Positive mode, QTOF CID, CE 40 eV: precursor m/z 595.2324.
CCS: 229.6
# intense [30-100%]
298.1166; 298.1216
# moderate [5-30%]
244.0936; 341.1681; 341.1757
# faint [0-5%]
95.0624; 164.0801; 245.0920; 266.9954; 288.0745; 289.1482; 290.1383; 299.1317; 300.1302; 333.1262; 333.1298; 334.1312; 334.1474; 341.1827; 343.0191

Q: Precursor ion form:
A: [2M+H]+
Q: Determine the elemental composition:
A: C16H15N3O3
Q: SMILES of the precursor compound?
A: O=C(NCc1cccnc1)c1ccc(N2CCOC2=O)cc1
